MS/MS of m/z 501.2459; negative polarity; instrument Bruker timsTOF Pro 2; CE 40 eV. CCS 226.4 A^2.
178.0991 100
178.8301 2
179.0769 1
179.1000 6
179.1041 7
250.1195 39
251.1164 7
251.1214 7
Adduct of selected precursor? [2M-H]-. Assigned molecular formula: C12H17N3O3. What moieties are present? carboxylic acid, amide, pyrazole. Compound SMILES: CCN(CCC(=O)O)C(=O)c1cc(C2CC2)[nH]n1.
